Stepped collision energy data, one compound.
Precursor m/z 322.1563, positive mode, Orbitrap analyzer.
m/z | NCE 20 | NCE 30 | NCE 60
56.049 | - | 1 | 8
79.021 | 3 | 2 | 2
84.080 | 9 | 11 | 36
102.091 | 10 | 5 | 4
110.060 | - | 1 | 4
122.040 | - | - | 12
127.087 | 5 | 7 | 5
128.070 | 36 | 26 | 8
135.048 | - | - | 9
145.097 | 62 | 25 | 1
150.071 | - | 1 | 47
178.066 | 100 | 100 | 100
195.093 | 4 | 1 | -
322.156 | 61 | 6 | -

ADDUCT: [M+H]+
FRAGMENTS: 178.066 C10H9FNO+, 150.071 C9H9FN+, 145.097 C6H13N2O2+, 128.070 C6H10NO2+, 122.040 C7H5FN+, 102.091 C5H12NO+, 84.080 C5H10N+
FORMULA: C16H20FN3O3
SMILES: O=C(NC1CC(=O)N(c2cccc(F)c2)C1)N1CCC(O)CC1
